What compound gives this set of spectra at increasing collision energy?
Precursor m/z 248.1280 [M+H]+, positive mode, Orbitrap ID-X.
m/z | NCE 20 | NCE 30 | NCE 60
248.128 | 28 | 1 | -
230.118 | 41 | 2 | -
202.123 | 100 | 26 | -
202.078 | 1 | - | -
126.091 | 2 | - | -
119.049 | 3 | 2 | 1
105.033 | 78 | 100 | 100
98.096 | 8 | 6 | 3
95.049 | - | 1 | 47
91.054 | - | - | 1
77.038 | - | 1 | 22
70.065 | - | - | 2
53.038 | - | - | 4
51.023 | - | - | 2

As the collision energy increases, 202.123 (C13H16NO+) gives way to 105.033 (C7H5O+) as the dominant ion.
FRAGMENTS: 230.118 C14H16NO2+; 202.123 C13H16NO+; 105.033 C7H5O+; 95.049 C6H7O+; 77.038 C6H5+
FORMULA: C14H17NO3
SMILES: CC1(C(=O)O)CCCN(C(=O)c2ccccc2)C1
